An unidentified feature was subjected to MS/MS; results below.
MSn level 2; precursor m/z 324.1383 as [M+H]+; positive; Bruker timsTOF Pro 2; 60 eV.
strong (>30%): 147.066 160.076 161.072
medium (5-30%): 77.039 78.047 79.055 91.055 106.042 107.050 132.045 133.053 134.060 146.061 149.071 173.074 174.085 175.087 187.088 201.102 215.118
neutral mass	323.1304
precursor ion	C15H22N3O3S+
formula	C15H21N3O3S
smiles	C1CN(c2nc3cc(C)ccc3o2)CCC1CNS(C)(=O)=O
name	N-{[1-(5-methyl-1,3-benzoxazol-2-yl)piperidin-4-yl]methyl}methanesulfonamide
